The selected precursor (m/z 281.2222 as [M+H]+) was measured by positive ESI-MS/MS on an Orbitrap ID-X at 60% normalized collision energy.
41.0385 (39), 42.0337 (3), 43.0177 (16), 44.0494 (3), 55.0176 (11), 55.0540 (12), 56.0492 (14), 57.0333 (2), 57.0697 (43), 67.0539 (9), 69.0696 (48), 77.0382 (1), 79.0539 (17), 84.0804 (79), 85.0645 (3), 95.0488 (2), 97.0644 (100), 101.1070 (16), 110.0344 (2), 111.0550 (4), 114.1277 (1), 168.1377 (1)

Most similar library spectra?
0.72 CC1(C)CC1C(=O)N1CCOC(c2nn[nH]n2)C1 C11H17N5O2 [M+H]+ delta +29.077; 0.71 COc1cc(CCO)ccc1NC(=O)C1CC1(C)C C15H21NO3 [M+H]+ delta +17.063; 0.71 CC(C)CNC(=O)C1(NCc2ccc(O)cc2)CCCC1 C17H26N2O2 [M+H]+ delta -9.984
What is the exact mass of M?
280.2151
Possible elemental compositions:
C16H28N2O2 (-0.6 ppm), C11H29ClN6 (+2.5 ppm), C9H28N8S (-3.0 ppm), C13H29FN2O3 (-4.6 ppm), C9H25FN8O (+5.0 ppm)
Which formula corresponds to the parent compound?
C16H28N2O2
Can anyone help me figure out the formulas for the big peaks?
97.0644 C6H9O+, 84.0804 C5H10N+, 69.0696 C5H9+
Groups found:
amide, piperidine
2D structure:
CC(C)CC(=O)N1CCC(NC(=O)C2CC2(C)C)CC1
